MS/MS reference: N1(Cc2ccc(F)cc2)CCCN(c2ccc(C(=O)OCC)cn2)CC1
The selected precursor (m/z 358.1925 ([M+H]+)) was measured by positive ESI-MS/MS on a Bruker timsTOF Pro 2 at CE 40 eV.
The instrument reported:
83.0300: 0.028, 109.0453: 1.000 <C7H6F+>, 151.0509: 0.193 <C7H7N2O2+>, 165.0668: 0.038 <C8H9N2O2+>, 166.1033: 0.034 <C10H13FN+>, 167.0822: 0.031 <C8H11N2O2+>, 179.0822: 0.592 <C9H11N2O2+>, 191.0824: 0.028 <C10H11N2O2+>, 193.0979: 0.030 <C10H13N2O2+>, 205.0978: 0.024 <C11H13N2O2+>, 207.1135: 0.255 <C11H15N2O2+>
CCS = 185.0
